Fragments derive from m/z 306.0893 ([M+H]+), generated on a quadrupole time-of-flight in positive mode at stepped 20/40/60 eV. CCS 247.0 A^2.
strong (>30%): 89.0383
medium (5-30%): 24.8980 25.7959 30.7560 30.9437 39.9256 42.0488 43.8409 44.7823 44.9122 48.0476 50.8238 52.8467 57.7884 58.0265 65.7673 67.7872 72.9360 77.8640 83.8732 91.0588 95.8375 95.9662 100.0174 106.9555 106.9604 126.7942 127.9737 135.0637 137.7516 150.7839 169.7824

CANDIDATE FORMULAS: C16H16ClNO3 (+0.5 ppm), C11H19ClF3NOS (-2.5 ppm), C14H15N3O3S (-4.6 ppm), C8H21FN3O2PS2 (+7.7 ppm), C9H21ClNO6P (+8.3 ppm); 57 CHNOPSFCl formulas within 10 ppm
FORMULA: C16H16ClNO3
SMILES: O(C)c1cccc(Cl)c1CNc1ccc(C(=O)OC)cc1
